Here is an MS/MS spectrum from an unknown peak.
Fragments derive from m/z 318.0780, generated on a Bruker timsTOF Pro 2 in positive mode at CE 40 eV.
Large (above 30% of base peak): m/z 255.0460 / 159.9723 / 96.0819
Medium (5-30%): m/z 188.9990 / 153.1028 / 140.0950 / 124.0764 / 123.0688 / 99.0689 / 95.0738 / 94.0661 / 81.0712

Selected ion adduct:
[M+H]+
If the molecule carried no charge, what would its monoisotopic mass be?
317.0698
Ion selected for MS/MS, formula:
C13H18Cl2N3O2+
Neutral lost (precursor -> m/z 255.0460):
CH5NO2
So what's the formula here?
C13H17Cl2N3O2
What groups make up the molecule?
amide, alcohol, tertiary amine, pyridine, piperidine, aryl chloride
Which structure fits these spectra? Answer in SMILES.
NC(=O)CC1(O)CCCN(Cc2ncc(Cl)cc2Cl)C1
